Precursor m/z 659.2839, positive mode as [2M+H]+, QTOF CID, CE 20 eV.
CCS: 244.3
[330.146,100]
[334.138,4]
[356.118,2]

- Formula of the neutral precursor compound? C17H19N3O4
- Fragment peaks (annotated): 330.146 C17H20N3O4+
- What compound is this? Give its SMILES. COc1ccc(Cn2cc(C(=O)N3CCC(C(=O)O)C3)cn2)cc1
- Name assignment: 1-{1-[(4-methoxyphenyl)methyl]-1H-pyrazole-4-carbonyl}pyrrolidine-3-carboxylic acid
